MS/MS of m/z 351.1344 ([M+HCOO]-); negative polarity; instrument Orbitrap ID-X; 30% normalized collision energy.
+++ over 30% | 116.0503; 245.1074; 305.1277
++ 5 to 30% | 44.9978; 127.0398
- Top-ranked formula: C19H18N2O2
- Precursor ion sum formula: C20H19N2O4-
- Enter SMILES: OCC(O)C(c1c[nH]c2ccccc12)c1c[nH]c2ccccc12
- Best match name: Fusarindole B
